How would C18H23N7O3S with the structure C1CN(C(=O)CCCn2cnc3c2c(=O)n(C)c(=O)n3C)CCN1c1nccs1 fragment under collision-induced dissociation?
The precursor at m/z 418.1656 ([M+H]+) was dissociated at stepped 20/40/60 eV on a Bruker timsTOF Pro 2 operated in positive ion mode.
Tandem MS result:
100.0218 = 2 | 111.0016 = 3 (C4H3N2S+) | 112.0762 = 5 (C6H10NO+) | 127.0329 = 8 (C5H7N2S+) | 137.0714 = 3 (C7H9N2O+) | 153.0488 = 62 (C7H9N2S+) | 154.0455 = 19 | 170.0746 = 2 (C7H12N3S+) | 192.0772 = 10 (C9H10N3O2+) | 194.0749 = 2 (C9H12N3S+) | 238.1015 = 100 (C11H16N3OS+) | 240.0985 = 7 | 249.0985 = 3 (C11H13N4O3+) | 418.1660 = 35 (C18H24N7O3S+)
